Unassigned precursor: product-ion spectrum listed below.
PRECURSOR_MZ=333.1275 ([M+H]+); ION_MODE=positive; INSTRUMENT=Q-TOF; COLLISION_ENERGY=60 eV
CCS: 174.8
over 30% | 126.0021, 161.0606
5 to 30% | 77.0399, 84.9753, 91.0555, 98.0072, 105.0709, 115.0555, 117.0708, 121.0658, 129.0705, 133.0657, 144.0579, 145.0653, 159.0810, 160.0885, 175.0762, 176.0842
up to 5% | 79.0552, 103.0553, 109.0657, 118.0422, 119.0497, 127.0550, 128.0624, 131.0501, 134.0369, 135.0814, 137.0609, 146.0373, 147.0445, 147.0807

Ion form [M+H]+; neutral M computed as 333.1275 - 1.0073 = 332.1202.
Accurate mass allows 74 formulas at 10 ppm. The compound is C17H20N2O3S (+2.3 ppm, 9 rings plus double bonds).
The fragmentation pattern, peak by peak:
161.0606 C10H9O2+, loss of C7H12N2OS
126.0021 C5H4NOS+, loss of C12H17NO2
121.0658 C8H9O+, loss of C9H12N2O2S
98.0072 C4H4NS+, loss of C13H17NO3
91.0555 C7H7+, loss of C10H14N2O3S; benzyl/tropylium
Which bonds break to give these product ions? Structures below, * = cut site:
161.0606 *CC(*)c1cc(OC)ccc1OC
126.0021 *C(=O)c1csc(C)n1
98.0072 *c1csc(C)n1
Which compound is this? 4-[2-(2,5-dimethoxyphenyl)pyrrolidine-1-carbonyl]-2-methyl-1,3-thiazole, C17H20N2O3S, SMILES COc1ccc(OC)c(C2CCCN2C(=O)c2csc(C)n2)c1.
